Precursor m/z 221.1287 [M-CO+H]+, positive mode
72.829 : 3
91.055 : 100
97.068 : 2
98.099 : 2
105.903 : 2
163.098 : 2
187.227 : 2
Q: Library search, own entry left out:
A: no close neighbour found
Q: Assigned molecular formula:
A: C13H16N2O3
Q: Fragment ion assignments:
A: 91.055 C7H7+
Q: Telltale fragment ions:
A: 91.055 = benzyl/tropylium
Q: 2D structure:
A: O=C(O)CCN1CCNC(=O)C1c1ccccc1
Q: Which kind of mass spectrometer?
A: Bruker timsTOF Pro 2
Q: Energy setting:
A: 60 eV
Q: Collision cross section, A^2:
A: 146.9
